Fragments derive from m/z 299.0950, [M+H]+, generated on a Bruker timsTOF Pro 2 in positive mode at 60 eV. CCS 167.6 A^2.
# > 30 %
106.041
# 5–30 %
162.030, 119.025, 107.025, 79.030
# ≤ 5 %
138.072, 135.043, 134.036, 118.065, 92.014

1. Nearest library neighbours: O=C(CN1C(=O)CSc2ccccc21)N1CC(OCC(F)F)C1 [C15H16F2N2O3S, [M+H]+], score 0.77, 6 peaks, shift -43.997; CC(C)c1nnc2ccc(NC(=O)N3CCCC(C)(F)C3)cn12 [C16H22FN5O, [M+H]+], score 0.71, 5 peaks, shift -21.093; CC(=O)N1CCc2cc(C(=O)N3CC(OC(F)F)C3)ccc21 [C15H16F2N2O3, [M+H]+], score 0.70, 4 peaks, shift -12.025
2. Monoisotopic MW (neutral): 298.0866
3. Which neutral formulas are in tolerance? C9H16ClF5N2O (+2.0 ppm), C8H16F5N2O2P (+2.6 ppm), C15H11FN4O2 (+3.8 ppm), C18H10N4O (+7.6 ppm), C18H18S2 (+9.2 ppm); 48 CHNOPSFCl formulas within 10 ppm
4. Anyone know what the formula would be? C15H11FN4O2
5. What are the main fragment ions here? 162.030 C7H4N3O2+
6. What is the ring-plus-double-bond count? 12
7. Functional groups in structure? amide; benzene ring; pyridine; imidazole; aryl fluoride
8. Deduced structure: c1cnc2[nH]c(O)nc2c1C(=O)N1CCc2cccc(F)c21
